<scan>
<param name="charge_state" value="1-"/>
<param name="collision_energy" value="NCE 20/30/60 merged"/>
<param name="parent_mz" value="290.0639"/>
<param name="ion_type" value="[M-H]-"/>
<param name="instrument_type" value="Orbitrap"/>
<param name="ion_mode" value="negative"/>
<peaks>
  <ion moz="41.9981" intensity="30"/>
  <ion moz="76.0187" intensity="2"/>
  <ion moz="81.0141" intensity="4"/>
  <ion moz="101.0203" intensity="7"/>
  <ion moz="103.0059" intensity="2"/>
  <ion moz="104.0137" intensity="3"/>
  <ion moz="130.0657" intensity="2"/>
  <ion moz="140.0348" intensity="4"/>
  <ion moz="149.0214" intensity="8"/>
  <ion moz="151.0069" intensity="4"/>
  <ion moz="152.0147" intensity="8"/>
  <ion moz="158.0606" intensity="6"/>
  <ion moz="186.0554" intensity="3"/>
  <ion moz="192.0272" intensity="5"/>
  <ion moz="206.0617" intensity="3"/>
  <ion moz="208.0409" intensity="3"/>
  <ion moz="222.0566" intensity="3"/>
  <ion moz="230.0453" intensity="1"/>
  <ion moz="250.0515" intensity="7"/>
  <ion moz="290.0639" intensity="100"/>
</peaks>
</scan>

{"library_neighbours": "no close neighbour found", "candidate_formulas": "C9H19ClFNO4S (+1.5 ppm), C8H19FNO5PS (+2.1 ppm), C12H12F3NO4 (-2.3 ppm); 22 CHNOPSFCl formulas within 5 ppm", "formula": "C12H12F3NO4", "fragments": "250.0515 C12H9FNO4-, 158.0606 C10H8NO-, 140.0348 C6H6NO3-, 101.0203 C5H3F2-, 41.9981 CNO-", "smiles": "Cc1occ(C(F)(F)F)c1C(=O)NCC1(C(=O)O)CC1"}
